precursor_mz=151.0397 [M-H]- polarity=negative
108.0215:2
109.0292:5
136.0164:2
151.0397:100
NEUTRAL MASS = 152.0473
CANDIDATE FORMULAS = C6H10F2S (-1.0 ppm), C8H8O3 (-2.4 ppm), C3H9ClN4O (+3.2 ppm)
FORMULA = C8H8O3
CLASS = Carbonyl compounds
NAME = 3',4'-Dihydroxyacetophenone
SMILES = CC(=O)c1ccc(O)c(O)c1
MAIN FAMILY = Pinaceae
INSTRUMENT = Orbitrap ID-X
COLLISION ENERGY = NCE 20%
